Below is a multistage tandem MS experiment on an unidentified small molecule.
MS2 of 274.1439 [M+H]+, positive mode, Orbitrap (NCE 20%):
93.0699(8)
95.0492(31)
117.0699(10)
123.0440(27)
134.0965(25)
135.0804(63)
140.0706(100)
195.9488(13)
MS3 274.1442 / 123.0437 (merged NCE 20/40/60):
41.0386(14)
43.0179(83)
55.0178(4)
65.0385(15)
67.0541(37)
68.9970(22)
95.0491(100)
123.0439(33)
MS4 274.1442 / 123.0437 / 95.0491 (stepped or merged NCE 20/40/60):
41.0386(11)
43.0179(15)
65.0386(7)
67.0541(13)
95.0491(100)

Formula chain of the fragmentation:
C16H20NO3+, minus C9H13NO gives C7H7O2+, minus CO gives C6H7O+
Question: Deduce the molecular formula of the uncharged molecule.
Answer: C16H19NO3
Question: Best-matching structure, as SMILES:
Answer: Cc1ccc(CC(=O)NC(CO)c2ccccc2C)o1
